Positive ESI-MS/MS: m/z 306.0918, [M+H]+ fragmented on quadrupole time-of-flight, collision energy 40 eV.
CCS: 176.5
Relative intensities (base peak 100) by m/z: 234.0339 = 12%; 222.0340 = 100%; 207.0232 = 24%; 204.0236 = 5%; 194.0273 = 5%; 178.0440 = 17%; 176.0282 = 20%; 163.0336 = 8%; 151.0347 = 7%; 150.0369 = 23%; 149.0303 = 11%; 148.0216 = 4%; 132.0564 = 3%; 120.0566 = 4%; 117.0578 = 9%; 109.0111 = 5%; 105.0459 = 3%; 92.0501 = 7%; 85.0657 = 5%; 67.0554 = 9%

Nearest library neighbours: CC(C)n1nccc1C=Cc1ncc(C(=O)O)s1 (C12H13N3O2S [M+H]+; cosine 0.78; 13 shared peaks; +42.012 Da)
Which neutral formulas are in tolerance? C14H15N3O3S (+3.6 ppm), C10H21ClFNO4S (-6.1 ppm), C8H16N7O2PS (+7.0 ppm), C16H16ClNO3 (+8.7 ppm); 56 CHNOPSFCl formulas within 10 ppm
Formula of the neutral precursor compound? C14H15N3O3S
Identify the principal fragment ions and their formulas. 234.0339 C10H8N3O2S+, 222.0340 C9H8N3O2S+, 204.0236 C9H6N3OS+, 178.0440 C8H8N3S+, 176.0282 C8H6N3S+, 117.0578 C8H7N+, 92.0501 C6H6N+, 67.0554 C5H7+
Which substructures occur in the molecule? carboxylic acid; pyrazole; thiazole
Assigned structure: O=C(O)c1cnc(C=Cc2ccnn2C2CCOCC2)s1
